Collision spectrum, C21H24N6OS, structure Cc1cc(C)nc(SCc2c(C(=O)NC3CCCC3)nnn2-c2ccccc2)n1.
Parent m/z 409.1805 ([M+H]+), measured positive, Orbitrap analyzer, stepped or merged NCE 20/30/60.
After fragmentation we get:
tall (over 30%): [130.0649	270.1058	409.1798 [C21H25N6OS+]]
medium (5 to 30%): [158.0598	173.0709	193.0428	241.1333	263.1051]
